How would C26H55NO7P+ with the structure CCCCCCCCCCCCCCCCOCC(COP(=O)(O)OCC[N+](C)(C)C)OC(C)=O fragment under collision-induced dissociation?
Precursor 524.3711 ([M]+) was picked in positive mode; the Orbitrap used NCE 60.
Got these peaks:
184.074/100
125.000/53
104.107/5
98.984/5
86.096/85
71.073/7
60.081/19
